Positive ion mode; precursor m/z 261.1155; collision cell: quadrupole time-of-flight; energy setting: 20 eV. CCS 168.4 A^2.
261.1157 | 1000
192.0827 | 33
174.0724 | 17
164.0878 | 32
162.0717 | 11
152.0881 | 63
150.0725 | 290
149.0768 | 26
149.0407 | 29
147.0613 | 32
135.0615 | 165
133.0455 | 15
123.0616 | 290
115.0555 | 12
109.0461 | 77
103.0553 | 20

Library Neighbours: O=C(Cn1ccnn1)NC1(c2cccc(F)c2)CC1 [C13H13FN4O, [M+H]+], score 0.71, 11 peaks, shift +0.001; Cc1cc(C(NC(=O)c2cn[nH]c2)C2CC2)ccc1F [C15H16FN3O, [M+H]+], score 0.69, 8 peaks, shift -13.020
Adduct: [M+H]+
Formula: C13H13FN4O
Fragments: 150.0725 C9H9FN+, 135.0615 C9H8F+, 123.0616 C8H8F+
Smiles: n1(CC(=O)NC2CC2c2ccc(F)cc2)ccnn1
